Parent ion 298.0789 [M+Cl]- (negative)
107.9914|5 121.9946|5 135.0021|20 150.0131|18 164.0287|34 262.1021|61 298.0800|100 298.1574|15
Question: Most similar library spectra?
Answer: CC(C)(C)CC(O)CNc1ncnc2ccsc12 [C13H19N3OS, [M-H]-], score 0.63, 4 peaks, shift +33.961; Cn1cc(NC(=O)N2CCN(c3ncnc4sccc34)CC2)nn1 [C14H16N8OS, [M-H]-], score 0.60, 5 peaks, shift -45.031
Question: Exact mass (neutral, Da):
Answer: 263.1092
Question: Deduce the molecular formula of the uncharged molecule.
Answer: C13H17N3OS
Question: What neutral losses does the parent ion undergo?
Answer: ClH (hydrogen chloride) to 262.1021
Question: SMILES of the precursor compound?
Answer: OC1(CNc2ncnc3sccc23)CCCCC1
Question: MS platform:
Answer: Orbitrap ID-X, MSn scans merged into one pseudo-MS2
Question: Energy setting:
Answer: stepped or merged NCE 15/20/40/60
